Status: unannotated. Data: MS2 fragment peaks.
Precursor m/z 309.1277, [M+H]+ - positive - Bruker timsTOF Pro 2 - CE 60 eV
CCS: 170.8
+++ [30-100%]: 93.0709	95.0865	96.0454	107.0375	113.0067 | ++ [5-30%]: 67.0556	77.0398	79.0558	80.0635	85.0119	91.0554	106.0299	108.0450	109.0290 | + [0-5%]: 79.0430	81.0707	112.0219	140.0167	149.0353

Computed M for [M+H]+: 309.1277 - 1.0073 = 308.1204
Elemental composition C15H20N2O3S (+3.1 ppm, RDBE 7), picked from 42 formulas within 10 ppm.
Which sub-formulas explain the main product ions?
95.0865 C7H11+, loss of C8H10N2O3S
93.0709 C7H9+, loss of C8H12N2O3S
91.0554 C7H7+, loss of C8H14N2O3S
85.0119 C4H5S+, loss of C11H16N2O3
79.0558 C6H7+, loss of C9H14N2O3S
77.0398 C6H5+, loss of C9H16N2O3S
67.0556 C5H7+, loss of C10H14N2O3S
Annotated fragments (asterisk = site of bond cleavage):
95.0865 *CC1(C*)CCCC1
93.0709 *CC1(C*)CCCC1
67.0556 *C1(*)CCCC1
Taken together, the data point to C1CCC(COC)(CSc2nnc(-c3ccoc3C)o2)C1 (C15H20N2O3S).
